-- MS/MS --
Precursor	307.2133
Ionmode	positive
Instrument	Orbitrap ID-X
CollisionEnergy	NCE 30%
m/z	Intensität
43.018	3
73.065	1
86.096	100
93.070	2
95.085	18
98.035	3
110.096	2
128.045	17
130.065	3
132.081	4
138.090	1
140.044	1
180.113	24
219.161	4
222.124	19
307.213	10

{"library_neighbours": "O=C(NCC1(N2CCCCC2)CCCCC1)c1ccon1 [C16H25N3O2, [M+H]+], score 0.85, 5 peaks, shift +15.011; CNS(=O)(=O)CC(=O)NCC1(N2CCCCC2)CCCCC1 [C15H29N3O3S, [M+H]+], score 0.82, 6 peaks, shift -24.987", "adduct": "[M+H]+", "neutral_mass": "306.2056", "formula": "C16H26N4O2", "precursor_ion": "C16H27N4O2+", "rdbe": "6", "smiles": "Cc1nc(C(=O)NCC2(N3CCCCC3)CCCCC2)no1"}
